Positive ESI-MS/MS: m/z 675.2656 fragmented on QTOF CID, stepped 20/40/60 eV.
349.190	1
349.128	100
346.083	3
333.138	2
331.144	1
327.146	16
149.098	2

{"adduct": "[2M+Na]+", "neutral_mass": "326.1379", "formula": "C17H18N4O3", "precursor_ion": "C34H36N8NaO6+", "smiles": "CCC(NC(=O)c1ccc2n[nH]c(=O)n2c1)c1ccc(OC)cc1", "name": "N-[1-(4-methoxyphenyl)propyl]-3-oxo-2H,3H-[1,2,4]triazolo[4,3-a]pyridine-6-carboxamide"}
